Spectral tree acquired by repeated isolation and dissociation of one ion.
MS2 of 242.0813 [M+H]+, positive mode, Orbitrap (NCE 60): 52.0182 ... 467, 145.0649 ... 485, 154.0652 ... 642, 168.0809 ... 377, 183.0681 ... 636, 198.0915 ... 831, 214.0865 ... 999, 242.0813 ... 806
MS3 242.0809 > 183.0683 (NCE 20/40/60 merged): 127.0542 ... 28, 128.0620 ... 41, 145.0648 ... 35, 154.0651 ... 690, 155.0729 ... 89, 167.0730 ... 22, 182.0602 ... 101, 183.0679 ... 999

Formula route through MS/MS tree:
C14H12NO3+ -(C2H3O2)-> C12H9NO+
Question: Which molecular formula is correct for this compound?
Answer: C14H11NO3
Question: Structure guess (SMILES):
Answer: O=C(O)c1cncc(-c2ccc3c(c2)CCO3)c1
